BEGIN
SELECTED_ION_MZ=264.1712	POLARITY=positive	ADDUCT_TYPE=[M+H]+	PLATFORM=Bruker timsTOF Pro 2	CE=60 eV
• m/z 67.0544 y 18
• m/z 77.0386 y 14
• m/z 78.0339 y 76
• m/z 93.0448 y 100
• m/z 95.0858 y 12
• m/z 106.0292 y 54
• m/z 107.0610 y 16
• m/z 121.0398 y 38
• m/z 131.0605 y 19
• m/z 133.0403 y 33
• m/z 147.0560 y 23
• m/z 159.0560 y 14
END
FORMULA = C14H21N3O2
GROUPS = amide; alcohol; aniline nitrogen; pyridine
SMILES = CNC(=O)c1cccnc1NCC1(O)CCCCC1
NAME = 2-{[(1-hydroxycyclohexyl)methyl]amino}-N-methylpyridine-3-carboxamide
